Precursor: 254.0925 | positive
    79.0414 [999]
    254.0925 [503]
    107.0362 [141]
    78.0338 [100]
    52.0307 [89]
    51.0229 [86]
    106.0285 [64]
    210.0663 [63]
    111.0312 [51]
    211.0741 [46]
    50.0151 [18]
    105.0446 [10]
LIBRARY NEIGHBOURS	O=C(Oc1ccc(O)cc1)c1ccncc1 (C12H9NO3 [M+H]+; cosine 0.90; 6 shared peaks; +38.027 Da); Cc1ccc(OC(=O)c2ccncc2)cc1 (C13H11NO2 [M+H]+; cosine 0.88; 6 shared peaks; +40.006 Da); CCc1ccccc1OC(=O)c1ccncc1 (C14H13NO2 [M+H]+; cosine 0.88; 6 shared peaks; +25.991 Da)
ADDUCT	[M+H]+
CANDIDATE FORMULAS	C14H11N3O2 (+0.4 ppm), C7H11N9S (-2.3 ppm), C11H15ClF3N (+2.8 ppm), C9H14F3N3S (-3.3 ppm), C9H12ClN7 (+3.8 ppm); 8 CHNOPSFCl formulas within 5 ppm
FORMULA	C14H11N3O2
GROUPS	methoxy, benzene ring, pyridine
SMILES	c1cccc(-c2noc(-c3ccncc3)n2)c1OC
INSTRUMENT	Orbitrap ID-X, MSn scans merged into one pseudo-MS2
COLLISION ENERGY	NCE 20/30/40/60 merged
